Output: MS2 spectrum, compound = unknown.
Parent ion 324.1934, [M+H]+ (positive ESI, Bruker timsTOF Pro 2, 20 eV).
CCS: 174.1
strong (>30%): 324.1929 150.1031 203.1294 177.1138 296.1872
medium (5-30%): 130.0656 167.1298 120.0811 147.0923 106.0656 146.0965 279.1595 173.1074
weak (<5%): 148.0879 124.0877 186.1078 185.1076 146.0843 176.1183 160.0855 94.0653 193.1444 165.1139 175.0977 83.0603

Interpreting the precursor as [M+H]+ gives M = 324.1934 - 1.0073, i.e. 323.1861 Da.
With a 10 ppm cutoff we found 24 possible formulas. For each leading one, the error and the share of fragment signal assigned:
C17H21N7 +0.9 ppm, 98%
C14H22FN7O -2.7 ppm, 99%
C16H25N3O4 +5.0 ppm, 98%
Equal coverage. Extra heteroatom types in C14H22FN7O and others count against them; C17H21N7 stands (+0.9 ppm, RDBE 11).
Candidate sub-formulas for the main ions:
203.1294 C11H15N4+, loss of C6H7N3
177.1138 C9H13N4+, loss of C8H9N3
167.1298 C8H15N4+, loss of C9H7N3
150.1031 C8H12N3+, loss of C9H10N4
148.0879 C8H10N3+, loss of C9H12N4
124.0877 C6H10N3+, loss of C11H12N4
Fragment-to-structure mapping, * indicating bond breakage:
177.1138 *CNC1CCc2nc(CC)nn2C1
167.1298 *NC1CCc2nc(CC)nn2C1
150.1031 *C1CCc2nc(CC)nn2C1
148.0879 *C1CCc2nc(CC)nn2C1
Candidate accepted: CCc1nc2n(n1)CC(NCc1cn(-c3ccccc3)nn1)CC2, C17H21N7.
